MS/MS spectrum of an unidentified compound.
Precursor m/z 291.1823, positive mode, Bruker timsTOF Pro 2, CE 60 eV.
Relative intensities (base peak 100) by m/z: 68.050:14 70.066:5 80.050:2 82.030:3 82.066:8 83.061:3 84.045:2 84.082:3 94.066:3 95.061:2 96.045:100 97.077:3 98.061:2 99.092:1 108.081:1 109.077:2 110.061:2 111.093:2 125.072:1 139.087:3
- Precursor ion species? [M+H]+
- exact_mass_neutral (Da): 290.1743
- Can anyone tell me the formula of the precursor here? C15H23N4O2+
- Base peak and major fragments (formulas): 96.045 C5H6NO+; 94.066 C6H8N+; 82.066 C5H8N+; 70.066 C4H8N+; 68.050 C4H6N+
- What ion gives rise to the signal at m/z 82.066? C5H8N+
- Which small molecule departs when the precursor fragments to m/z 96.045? C10H17N3O
- What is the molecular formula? C15H22N4O2
- RDBE: 7
- Groups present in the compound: tertiary amine
- What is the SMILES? C1CN(Cc2cc(C)no2)CCCN1Cc1cc(C)no1
